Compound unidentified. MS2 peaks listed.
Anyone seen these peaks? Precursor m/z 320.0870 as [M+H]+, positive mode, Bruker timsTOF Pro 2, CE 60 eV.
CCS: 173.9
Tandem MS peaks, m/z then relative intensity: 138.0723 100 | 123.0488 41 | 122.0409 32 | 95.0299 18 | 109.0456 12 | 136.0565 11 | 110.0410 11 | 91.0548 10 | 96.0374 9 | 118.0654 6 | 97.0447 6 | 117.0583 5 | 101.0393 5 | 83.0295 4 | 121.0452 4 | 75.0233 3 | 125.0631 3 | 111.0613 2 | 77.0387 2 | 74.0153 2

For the [M+H]+ case the neutral comes to 320.0870 - 1.0073 = 319.0797 Da.
64 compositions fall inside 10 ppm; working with C15H14FN3O2S (+2.0 ppm; RDBE 10).
Fragment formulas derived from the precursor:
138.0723 C8H9FN+, loss of C7H6N2O2S
136.0565 C8H7FN+, loss of C7H8N2O2S
122.0409 C7H5FN+, loss of C8H10N2O2S
118.0654 C8H8N+, loss of C7H7FN2O2S
110.0410 C6H5FN+, loss of C9H10N2O2S
109.0456 C7H6F+, loss of C8H9N3O2S; fluorobenzyl
97.0447 C6H6F+, loss of C9H9N3O2S
96.0374 C6H5F+, loss of C9H10N3O2S
95.0299 C6H4F+, loss of C9H11N3O2S
Formula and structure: C15H14FN3O2S; CN(CC1=Nc2ccccc2S(=O)(=O)N1)c1ccc(F)cc1
